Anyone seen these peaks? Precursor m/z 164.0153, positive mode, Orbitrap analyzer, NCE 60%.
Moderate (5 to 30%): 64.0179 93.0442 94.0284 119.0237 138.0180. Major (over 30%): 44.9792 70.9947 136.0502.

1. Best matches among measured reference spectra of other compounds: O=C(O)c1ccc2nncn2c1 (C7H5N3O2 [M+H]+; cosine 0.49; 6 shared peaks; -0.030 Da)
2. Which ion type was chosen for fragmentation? [M+H]+
3. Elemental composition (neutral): C5H3F2NO3
4. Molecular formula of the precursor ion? C5H4F2NO3+
5. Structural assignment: O=C(O)c1ocnc1C(F)F
